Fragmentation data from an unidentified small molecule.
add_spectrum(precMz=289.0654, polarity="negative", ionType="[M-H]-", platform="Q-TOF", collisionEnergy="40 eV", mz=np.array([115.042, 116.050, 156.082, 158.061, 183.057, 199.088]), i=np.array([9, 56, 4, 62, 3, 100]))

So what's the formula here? C14H14N2O3S
Proposed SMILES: O=C(NC1(C(=O)O)CCSC1)c1cccc2[nH]ccc12
